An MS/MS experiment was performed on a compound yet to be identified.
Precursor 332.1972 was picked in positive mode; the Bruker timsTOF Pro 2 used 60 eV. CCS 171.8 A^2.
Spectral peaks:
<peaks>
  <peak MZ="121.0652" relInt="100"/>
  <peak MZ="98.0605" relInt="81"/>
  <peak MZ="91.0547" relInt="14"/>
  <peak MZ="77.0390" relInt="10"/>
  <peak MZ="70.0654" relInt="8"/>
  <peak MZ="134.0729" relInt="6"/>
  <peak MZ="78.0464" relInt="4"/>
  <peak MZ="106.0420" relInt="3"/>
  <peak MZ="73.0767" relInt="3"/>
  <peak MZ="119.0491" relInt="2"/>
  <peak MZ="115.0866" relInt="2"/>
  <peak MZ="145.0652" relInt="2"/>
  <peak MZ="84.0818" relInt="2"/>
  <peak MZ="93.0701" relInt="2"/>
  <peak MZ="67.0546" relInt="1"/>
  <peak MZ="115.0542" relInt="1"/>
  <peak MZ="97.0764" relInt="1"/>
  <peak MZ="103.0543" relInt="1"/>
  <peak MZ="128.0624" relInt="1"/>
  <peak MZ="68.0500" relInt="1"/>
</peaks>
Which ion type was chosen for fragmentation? [M+H]+
Mass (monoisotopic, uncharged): 331.1896
Precursor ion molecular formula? C18H26N3O3+
Assign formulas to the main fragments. 134.0729 C7H8N3+; 121.0652 C8H9O+; 98.0605 C5H8NO+; 91.0547 C7H7+; 78.0464 C6H6+; 77.0390 C6H5+; 70.0654 C4H8N+
Propose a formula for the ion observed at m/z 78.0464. C6H6+
The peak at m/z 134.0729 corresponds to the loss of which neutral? C11H18O3
Are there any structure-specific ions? 77.0390 = phenyl; 70.0654 = pyrrolinium (proline/pyrrolidine immonium)
Molecular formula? C18H25N3O3
Double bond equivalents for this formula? 8
Can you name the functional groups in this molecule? lactam; methoxy; urea; benzene ring
Identify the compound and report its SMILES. c1(C2(CNC(=O)NC3CC(=O)N(C)C3)CCC2)ccc(OC)cc1
What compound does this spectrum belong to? 3-{[1-(4-methoxyphenyl)cyclobutyl]methyl}-1-[(3S)-1-methyl-5-oxopyrrolidin-3-yl]urea
